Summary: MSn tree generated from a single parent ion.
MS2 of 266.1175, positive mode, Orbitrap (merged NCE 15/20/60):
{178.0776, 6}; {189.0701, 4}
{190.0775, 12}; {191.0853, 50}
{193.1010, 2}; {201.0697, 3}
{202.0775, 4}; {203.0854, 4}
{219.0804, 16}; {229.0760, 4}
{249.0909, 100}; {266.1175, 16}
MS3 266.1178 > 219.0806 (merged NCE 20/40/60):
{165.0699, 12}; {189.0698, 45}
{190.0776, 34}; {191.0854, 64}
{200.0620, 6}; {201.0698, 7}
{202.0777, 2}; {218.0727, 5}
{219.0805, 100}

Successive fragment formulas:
C17H16NO2+ -(CH5NO)-> C16H11O+
Adduct: [M+H]+
Formula: C17H15NO2
Smiles: c1ccc2c(c1)CC1NCCc3cc4c(c-2c31)OCO4
Name: Anonaine
Main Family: Annonaceae
